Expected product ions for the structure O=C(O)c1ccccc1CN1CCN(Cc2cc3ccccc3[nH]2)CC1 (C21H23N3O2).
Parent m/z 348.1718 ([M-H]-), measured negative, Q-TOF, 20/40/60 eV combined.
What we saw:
Product m/z:
129.059 219.115 304.182 348.172
Relative:
22 52 38 100
assignment:
[C9H7N-] [C12H15N2O2-] [C20H22N3-] [C21H22N3O2-]
Ion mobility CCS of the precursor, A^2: 183.4
